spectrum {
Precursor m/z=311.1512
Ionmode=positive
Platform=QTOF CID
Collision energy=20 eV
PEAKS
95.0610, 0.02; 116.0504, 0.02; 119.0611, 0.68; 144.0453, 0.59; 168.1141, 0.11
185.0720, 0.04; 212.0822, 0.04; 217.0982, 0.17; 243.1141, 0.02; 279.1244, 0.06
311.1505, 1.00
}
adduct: [M+H]+
formula: C17H18N4O2
smiles: COC1CC(c2ncc[nH]2)N(C(=O)c2cccc3cc[nH]c23)C1
